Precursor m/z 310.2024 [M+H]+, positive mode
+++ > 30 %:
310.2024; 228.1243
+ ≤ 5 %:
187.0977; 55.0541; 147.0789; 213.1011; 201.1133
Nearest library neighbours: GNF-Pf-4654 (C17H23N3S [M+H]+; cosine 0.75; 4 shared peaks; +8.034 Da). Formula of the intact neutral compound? C18H23N5. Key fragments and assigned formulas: 228.1243 C12H14N5+. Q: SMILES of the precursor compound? Cc1cc(C)c2c(n1)nn1c(NC3CCCCC3)cc(C)nc21. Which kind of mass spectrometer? Orbitrap ID-X. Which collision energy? stepped or merged NCE 20/60.
